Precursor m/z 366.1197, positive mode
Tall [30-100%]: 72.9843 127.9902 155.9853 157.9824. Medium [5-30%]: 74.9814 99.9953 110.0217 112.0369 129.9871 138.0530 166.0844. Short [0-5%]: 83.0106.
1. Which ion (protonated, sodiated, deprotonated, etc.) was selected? [M+H]+
2. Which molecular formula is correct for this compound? C15H19ClF3N3O2
3. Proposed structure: CCOc1ncc(C(=O)NC2CCCN(CC(F)(F)F)C2)cc1Cl
4. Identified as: 5-chloro-6-ethoxy-N-[1-(2,2,2-trifluoroethyl)piperidin-3-yl]pyridine-3-carboxamide
5. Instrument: Bruker timsTOF Pro 2
6. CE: 60 eV
7. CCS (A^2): 184.7
